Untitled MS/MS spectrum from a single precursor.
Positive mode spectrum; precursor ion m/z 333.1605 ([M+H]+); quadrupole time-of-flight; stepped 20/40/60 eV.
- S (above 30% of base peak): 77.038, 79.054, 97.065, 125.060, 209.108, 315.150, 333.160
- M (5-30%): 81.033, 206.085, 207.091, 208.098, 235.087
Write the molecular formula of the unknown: C21H20N2O2. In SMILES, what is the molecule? c1ccccc1-c1[nH]c2ccccc2c1NC(=O)C1CC2CCC1O2.
